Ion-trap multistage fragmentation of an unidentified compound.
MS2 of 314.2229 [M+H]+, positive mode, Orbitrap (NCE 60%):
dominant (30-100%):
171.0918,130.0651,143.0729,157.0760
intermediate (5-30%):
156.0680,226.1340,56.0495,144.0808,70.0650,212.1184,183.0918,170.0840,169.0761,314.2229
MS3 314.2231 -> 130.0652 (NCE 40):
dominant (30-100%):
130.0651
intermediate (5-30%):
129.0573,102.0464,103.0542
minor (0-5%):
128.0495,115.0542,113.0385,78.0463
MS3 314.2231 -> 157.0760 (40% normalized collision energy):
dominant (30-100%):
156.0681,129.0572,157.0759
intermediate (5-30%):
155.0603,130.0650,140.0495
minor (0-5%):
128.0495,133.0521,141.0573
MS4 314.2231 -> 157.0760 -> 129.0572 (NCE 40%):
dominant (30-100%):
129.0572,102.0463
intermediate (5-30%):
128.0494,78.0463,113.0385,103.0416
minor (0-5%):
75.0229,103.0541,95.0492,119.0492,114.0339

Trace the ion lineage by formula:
C19H28N3O+ -(C10H20N2O)-> C9H8N+
C19H28N3O+ -(C9H19NO)-> C10H9N2+ -(CH2N)-> C9H7N+
Question: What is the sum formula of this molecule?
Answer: C19H27N3O
Question: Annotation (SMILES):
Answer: CC(C)(C)C(O)CN1CCN(c2ccnc3ccccc23)CC1
